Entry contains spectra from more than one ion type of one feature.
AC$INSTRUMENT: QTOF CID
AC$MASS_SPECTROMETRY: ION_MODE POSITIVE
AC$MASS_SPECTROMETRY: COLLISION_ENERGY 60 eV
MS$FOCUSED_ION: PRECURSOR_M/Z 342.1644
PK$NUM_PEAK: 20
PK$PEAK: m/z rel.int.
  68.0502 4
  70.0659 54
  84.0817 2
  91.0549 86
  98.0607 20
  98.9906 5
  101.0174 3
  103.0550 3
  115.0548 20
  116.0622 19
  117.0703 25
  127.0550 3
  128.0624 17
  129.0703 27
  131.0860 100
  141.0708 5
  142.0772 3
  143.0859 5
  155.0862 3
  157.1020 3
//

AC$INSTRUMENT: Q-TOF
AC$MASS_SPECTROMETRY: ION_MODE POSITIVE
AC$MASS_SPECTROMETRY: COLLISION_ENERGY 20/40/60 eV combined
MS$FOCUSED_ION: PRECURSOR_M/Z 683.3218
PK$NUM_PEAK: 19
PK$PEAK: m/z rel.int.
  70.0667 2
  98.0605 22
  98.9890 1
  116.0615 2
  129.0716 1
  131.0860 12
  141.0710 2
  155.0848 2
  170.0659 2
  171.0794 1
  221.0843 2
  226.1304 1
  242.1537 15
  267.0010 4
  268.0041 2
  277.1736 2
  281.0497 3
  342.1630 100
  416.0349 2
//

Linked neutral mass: 341.1571 from 342.1644 as [M+H]+, 341.1573 from 683.3218 as [2M+H]+
FORMULA	C19H23N3OS
FRAGMENTS	from the [2M+H]+ precursor, 342.1630 C19H24N3OS+, 242.1537 C16H20NO+, 131.0860 C10H11+, 98.0605 C5H8NO+
SMILES	C1Cc2ccccc2C(CC2CCCN2C(=O)c2snnc2C)C1
NAME	4-methyl-5-{2-[(1,2,3,4-tetrahydronaphthalen-1-yl)methyl]pyrrolidine-1-carbonyl}-1,2,3-thiadiazole
